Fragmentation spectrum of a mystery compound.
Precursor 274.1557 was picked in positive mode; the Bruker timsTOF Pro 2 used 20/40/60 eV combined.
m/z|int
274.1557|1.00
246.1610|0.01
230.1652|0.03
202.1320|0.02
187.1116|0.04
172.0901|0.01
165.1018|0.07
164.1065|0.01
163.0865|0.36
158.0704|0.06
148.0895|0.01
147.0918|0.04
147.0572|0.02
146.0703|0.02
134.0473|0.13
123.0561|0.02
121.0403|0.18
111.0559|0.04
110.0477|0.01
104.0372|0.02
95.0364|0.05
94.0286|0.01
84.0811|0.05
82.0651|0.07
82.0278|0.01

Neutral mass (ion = [M+H-H2O]+): 274.1557 + 17.0033 = 291.1590 Da.
Of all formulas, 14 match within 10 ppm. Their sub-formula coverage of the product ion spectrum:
C15H21N3O3 +2.4 ppm, 97%
C9H22N7O2P +5.9 ppm, 89%
C8H18FN9O2 +7.7 ppm, 94%
Coverage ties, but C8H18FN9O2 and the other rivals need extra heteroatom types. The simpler C15H21N3O3 is right (+2.4 ppm; RDBE 7).
Interpretation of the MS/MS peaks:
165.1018 C9H13N2O+, loss of C6H7NO
163.0865 C9H11N2O+, loss of C6H9NO
134.0473 C7H6N2O+, loss of C8H14NO
121.0403 C6H5N2O+, loss of C9H15NO
82.0651 C5H8N+, loss of C10H12N2O2
Likely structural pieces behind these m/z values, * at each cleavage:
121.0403 *C(=O)Nc1cnccc1*
82.0651 *C1CCCCN1*
The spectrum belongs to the C15H21N3O3 compound CCCC(=O)N1CCCCC1C(=O)Nc1cnccc1O.
